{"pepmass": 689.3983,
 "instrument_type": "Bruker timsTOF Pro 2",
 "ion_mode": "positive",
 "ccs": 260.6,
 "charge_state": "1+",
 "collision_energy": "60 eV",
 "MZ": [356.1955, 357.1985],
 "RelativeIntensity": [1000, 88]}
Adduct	[2M+Na]+
Formula	C18H27N3O3
